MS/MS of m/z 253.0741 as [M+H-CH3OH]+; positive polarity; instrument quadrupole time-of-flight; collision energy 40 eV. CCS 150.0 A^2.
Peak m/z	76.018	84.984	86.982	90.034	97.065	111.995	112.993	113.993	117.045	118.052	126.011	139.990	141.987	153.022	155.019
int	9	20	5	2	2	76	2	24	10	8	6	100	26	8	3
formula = C13H17ClN2O3
smiles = COCC1CC(OC)CN1C(=O)c1ccncc1Cl
